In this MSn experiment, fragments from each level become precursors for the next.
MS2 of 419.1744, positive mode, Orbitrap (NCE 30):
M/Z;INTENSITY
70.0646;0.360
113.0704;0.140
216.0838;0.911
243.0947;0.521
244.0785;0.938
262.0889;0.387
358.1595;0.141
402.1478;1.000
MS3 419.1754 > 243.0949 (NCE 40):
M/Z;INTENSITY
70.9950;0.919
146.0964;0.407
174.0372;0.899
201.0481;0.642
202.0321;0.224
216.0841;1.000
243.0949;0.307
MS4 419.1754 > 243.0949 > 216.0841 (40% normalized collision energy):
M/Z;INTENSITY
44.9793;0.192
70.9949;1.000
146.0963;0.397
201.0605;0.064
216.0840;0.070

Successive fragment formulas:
C20H27N4O4S+ -(C6H12N2O4)-> C14H15N2S+ -(CHN)-> C13H14NS+
Adduct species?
[M+H]+
Give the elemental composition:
C20H26N4O4S
Compound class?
Organic acids and derivatives > Carboxylic acids and derivatives > Amino acids, peptides, and analogues
Identify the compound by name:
(2R)-5-(carbamoylamino)-2-(2-{2-[4-(propan-2-yl)phenyl]-1,3-thiazol-4-yl}acetamido)pentanoic acid
Which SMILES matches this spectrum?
CC(C)c1ccc(-c2nc(CC(=O)NC(CCCNC(N)=O)C(=O)O)cs2)cc1
